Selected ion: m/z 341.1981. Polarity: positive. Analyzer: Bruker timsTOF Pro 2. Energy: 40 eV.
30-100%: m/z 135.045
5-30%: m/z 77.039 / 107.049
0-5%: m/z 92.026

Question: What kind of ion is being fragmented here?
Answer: [M+H]+
Question: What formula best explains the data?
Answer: C19H24N4O2
Question: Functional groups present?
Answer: amide; methoxy; benzene ring
Question: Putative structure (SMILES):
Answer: Cc1cnc(C)c(N2CCCN(C(=O)c3ccc(OC)cc3)CC2)n1
